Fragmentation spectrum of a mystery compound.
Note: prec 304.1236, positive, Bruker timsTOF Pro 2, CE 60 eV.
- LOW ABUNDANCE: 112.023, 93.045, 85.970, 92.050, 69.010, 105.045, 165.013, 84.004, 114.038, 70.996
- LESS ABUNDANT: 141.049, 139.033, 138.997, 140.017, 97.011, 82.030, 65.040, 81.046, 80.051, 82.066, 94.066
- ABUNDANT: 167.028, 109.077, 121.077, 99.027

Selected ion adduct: [M+H]+
Provide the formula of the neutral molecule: C14H17N5OS
Canonical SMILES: Cc1cnc(CCNC(=O)Nc2nc3c(s2)CCC3)nc1
